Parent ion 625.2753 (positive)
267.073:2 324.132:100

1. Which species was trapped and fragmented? [2M+Na]+
2. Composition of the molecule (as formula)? C16H19N3O3
3. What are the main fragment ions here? 324.132 C16H19N3NaO3+
4. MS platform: Bruker timsTOF Pro 2
5. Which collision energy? 40 eV
6. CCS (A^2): 240.6
